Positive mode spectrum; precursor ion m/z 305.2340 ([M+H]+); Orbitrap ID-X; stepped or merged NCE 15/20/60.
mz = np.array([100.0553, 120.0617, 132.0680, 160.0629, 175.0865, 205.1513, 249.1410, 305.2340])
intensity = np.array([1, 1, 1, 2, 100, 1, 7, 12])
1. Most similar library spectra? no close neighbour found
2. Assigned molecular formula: C17H28N4O
3. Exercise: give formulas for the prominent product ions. 175.0865 C10H11N2O+
4. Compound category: Organoheterocyclic compounds > Benzimidazoles
5. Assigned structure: CCN(CC)CCCNCc1ccc2c(c1)n(C)c(=O)n2C
